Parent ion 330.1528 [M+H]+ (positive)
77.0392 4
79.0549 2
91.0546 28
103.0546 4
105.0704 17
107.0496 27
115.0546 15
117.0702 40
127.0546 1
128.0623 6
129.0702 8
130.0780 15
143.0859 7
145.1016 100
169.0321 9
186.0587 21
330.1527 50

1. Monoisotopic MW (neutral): 329.1449
2. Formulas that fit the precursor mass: C11H25ClFN5OS (+0.9 ppm), C19H23NO2S (+1.7 ppm), C10H24ClN5O5 (-3.3 ppm); 45 CHNOPSFCl formulas within 10 ppm
3. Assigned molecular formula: C19H23NO2S
4. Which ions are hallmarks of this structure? 91.0546 = benzyl/tropylium, 77.0392 = phenyl
5. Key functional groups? sulfone; secondary amine; benzene ring
6. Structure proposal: CS(=O)(=O)c1ccc(CNC2CCc3ccccc3CC2)cc1
7. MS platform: Bruker timsTOF Pro 2
8. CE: stepped 20/40/60 eV
9. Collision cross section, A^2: 182.0
